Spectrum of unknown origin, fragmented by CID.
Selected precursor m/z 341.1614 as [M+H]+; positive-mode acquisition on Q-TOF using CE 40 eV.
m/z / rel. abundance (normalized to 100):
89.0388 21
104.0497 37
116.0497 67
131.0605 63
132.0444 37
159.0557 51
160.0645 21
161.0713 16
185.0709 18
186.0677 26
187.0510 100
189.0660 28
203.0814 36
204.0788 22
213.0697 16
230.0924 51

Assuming [M+H]+, what neutral mass results? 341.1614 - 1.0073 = 340.1541 Da.
49 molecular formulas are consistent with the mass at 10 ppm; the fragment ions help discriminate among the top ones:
C11H20N10OS -0.3 ppm, 100%
C18H20N4O3 +1.7 ppm, 97%
C12H21N8O2P +4.7 ppm, 97%
Tie-break: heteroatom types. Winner C18H20N4O3 (+1.7 ppm, RDBE 11); runner-up C11H20N10OS needs more element kinds.
Going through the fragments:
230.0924 C12H12N3O2+, loss of C6H9NO
203.0814 C11H11N2O2+, loss of C7H10N2O
189.0660 C10H9N2O2+, loss of C8H12N2O
187.0510 C10H7N2O2+, loss of C8H14N2O
186.0677 C10H8N3O+, loss of C8H13NO2
185.0709 C11H9N2O+, loss of C7H12N2O2
160.0645 C9H8N2O+, loss of C9H13N2O2
159.0557 C9H7N2O+, loss of C9H14N2O2
131.0605 C8H7N2+, loss of C10H14N2O3
Product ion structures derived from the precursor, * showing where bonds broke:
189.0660 *C(=O)c1cc(*)nc2onc(C(C)C)c12
160.0645 *c1cc(*)c2c(C(C)C)noc2n1
Solution: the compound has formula C18H20N4O3 and SMILES Cc1noc(C)c1NC(=O)c1cc(C2CC2)nc2onc(C(C)C)c12.
